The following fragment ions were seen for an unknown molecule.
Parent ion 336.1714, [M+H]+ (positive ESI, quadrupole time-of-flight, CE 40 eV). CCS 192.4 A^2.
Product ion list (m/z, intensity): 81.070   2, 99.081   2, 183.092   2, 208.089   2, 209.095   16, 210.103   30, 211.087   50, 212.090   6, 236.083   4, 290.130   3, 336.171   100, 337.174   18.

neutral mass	335.1634
fragments	236.083 C14H10N3O+; 210.103 C13H12N3+
formula	C20H21N3O2
name	N-[4-(1H-1,3-benzodiazol-2-yl)phenyl]-4-methyloxane-4-carboxamide
smiles	CC1(C(=O)Nc2ccc(-c3nc4ccccc4[nH]3)cc2)CCOCC1
